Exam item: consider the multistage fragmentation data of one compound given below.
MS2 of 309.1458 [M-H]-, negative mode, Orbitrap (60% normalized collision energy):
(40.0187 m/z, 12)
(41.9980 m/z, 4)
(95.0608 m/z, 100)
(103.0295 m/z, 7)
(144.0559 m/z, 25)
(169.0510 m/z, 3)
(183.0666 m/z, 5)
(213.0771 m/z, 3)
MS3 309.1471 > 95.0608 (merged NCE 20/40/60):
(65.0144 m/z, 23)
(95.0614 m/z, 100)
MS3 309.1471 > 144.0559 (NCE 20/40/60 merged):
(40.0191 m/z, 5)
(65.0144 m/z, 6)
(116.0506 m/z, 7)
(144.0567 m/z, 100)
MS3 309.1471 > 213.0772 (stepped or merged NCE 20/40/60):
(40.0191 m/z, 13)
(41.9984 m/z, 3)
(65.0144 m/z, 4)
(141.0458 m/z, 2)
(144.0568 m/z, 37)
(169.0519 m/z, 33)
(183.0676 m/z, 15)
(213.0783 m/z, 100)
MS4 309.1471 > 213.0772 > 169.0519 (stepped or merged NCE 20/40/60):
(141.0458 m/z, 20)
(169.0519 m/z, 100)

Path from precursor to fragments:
C16H17N6O- -(C11H10N4O)-> C5H7N2-
C16H17N6O- -(C8H11N3O)-> C8H6N3-
C16H17N6O- -(C5H8N2)-> C11H9N4O- -(C2H4O)-> C9H5N4-
Proposed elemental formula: C16H18N6O
Which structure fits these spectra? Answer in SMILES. Cc1cc(C)n(CCNC(=O)c2cc(-c3ccccn3)n[nH]2)n1
